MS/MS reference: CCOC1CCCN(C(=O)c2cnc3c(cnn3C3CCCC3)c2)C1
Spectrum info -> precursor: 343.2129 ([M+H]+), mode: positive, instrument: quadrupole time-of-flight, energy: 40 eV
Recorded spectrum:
m/z (Th) | 275.1499 | 229.1087 | 216.1105 | 214.0980 | 148.0513 | 146.0357 | 128.1077 | 118.0408 | 82.0655
RelativeIntensity | 7 | 3 | 4 | 58 | 31 | 100 | 9 | 8 | 4
CCS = 189.0
